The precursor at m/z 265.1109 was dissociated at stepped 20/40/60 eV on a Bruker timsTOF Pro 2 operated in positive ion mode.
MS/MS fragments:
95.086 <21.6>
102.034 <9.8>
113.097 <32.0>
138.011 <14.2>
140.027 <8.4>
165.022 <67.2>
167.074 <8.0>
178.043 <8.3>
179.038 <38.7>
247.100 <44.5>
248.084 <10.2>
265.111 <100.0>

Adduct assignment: [M+H]+. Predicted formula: C14H17ClN2O. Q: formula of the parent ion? C14H18ClN2O+. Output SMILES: N#Cc1cccc(Cl)c1N1CCCC(CCO)C1.
